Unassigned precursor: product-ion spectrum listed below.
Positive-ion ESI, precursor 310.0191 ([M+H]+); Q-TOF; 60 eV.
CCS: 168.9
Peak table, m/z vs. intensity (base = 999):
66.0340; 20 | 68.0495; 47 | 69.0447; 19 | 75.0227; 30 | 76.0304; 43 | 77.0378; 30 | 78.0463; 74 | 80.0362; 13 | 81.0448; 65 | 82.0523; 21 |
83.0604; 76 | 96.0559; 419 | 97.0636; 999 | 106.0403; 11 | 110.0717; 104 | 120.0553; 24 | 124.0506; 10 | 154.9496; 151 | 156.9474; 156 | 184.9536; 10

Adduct [M+H]+ -> M = 310.0191 - 1.0073 = 309.0118 Da
Allowing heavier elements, C12H12BrN3O2 fits at +1.7 ppm (RDBE 8).
Top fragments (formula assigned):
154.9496 C6H4Br+, loss of C6H9N3O2
110.0717 C5H8N3+, loss of C7H5BrO2
96.0559 C4H6N3+, loss of C8H7BrO2
83.0604 C4H7N2+, loss of C8H6BrNO2
81.0448 C4H5N2+, loss of C8H8BrNO2
78.0463 C6H6+, loss of C6H7BrN3O2
76.0304 C6H4+, loss of C6H9BrN3O2
These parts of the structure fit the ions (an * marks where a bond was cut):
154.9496 *c1ccc(Br)cc1
96.0559 *Nc1cc(C)n[nH]1
83.0604 *c1cc(C)n[nH]1
81.0448 *c1cc(C)n[nH]1
The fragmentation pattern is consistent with Cc1cc(NC(=O)COc2ccc(Br)cc2)[nH]n1, formula C12H12BrN3O2.
